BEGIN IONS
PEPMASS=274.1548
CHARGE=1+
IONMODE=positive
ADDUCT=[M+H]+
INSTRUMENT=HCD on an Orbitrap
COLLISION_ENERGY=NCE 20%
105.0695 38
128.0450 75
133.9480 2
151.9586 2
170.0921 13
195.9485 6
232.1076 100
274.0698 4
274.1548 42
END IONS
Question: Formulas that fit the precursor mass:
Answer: C15H19N3O2 (-0.7 ppm), C10H20ClN7 (+2.4 ppm), C8H19N9S (-3.3 ppm), C10H22F3N3S (-4.1 ppm); 9 CHNOPSFCl formulas within 5 ppm
Question: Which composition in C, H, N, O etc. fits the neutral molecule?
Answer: C15H19N3O2
Question: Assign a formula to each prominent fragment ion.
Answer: 232.1076 C12H14N3O2+, 128.0450 C4H6N3O2+, 105.0695 C8H9+
Question: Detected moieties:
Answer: benzene ring, pyrimidine
Question: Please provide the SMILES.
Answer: CC(Nc1cc(=O)n(C(C)C)c(=O)[nH]1)c1ccccc1
Question: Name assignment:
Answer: Mavacamten
